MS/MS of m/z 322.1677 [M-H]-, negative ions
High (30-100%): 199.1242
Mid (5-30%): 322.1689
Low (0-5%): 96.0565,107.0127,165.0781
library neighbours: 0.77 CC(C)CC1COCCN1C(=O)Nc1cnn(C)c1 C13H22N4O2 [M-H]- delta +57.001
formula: C18H21N5O
fragments: 199.1242 C13H15N2-, 165.0781 C7H9N4O-, 96.0565 C4H6N3-
smiles: CC1=Nc2ccccc2C12CCN(C(=O)Nc1cnn(C)c1)CC2
instrument: Orbitrap ID-X
collision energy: merged NCE 20/30/60
